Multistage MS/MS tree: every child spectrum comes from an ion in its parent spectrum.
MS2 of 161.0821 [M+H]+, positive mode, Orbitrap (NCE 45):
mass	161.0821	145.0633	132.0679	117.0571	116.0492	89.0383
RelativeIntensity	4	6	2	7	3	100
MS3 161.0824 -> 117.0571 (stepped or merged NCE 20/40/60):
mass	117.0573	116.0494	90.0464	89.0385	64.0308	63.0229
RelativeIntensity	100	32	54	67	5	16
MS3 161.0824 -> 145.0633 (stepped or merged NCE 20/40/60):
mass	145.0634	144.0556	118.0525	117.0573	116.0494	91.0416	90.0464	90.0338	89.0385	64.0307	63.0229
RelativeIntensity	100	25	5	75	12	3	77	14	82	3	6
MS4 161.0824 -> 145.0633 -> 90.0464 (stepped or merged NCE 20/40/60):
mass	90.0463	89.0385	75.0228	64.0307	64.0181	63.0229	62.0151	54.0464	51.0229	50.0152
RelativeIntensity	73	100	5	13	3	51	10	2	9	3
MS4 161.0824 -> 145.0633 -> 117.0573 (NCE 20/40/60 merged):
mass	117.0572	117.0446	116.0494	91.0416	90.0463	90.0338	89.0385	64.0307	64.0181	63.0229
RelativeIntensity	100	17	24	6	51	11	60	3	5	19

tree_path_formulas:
C8H9N4+ -(H2N3)-> C8H7N+
C8H9N4+ -(H2N)-> C8H7N3+ -(CHN3)-> C7H6+
C8H9N4+ -(H2N)-> C8H7N3+ -(N2)-> C8H7N+
Question: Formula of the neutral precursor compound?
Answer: C8H8N4
Question: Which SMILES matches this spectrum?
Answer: NNc1nncc2ccccc12
Question: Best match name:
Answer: hydralazine
Question: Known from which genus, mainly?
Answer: Achillea
